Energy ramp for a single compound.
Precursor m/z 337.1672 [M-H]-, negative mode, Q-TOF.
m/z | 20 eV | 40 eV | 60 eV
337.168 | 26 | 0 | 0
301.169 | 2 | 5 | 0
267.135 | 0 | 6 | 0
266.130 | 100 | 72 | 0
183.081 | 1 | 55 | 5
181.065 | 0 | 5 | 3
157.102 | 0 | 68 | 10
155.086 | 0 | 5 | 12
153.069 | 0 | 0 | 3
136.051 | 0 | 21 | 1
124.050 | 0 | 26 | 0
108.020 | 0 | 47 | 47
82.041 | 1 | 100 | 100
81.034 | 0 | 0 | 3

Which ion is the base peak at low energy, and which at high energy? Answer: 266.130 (C16H16N3O-) and 82.041 (C3H4N3-), respectively.
{"formula": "C19H22N4O2", "smiles": "NC(=O)CCn1ccc(NC(=O)C2CC23CCCc2ccccc23)n1"}
